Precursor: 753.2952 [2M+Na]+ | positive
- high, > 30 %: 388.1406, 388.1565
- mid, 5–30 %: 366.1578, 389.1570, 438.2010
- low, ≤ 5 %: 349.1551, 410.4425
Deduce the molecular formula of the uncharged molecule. C21H20FN3O2
MS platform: Bruker timsTOF Pro 2
Which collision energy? 60 eV
CCS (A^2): 264.2
